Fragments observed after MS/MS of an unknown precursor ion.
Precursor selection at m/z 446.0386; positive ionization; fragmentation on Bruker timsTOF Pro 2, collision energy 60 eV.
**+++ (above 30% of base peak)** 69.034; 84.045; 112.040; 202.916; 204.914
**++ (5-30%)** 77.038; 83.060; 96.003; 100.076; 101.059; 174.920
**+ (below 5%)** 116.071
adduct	[M+H]+
formula	C16H20BrN3O5S
groups	methoxy; carbamate; benzene ring; aryl bromide
smiles	C(CCNC(=O)OC)c1nc(C(C)(C)S(=O)(=O)c2ccc(Br)cc2)no1
